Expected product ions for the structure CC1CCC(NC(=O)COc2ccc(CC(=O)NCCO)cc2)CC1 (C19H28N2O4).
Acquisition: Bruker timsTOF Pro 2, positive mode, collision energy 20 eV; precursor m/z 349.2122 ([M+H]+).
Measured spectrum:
(154.124 4) [C9H16NO+],(164.072 4) [C9H10NO2+],(192.067 3) [C10H10NO3+],(235.108 3) [C12H15N2O3+],(236.092 2) [C12H14NO4+],(253.119 100) [C12H17N2O4+],(260.165 30) [C16H22NO2+],(288.160 36) [C17H22NO3+],(306.170 13) [C17H24NO4+],(331.202 7) [C19H27N2O3+],(332.187 5) [C19H26NO4+],(349.212 77) [C19H29N2O4+]
CCS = 189.0
